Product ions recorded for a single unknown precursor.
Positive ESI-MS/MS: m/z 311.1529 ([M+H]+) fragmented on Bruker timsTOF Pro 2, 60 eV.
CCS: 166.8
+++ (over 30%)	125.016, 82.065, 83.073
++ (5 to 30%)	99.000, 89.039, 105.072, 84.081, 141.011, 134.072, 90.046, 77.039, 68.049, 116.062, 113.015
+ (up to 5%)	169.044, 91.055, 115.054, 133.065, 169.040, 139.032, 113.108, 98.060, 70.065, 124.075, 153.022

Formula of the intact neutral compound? C16H23ClN2O2
Annotated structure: CNC1CCN(C(=O)C(C)Oc2ccc(Cl)cc2C)CC1
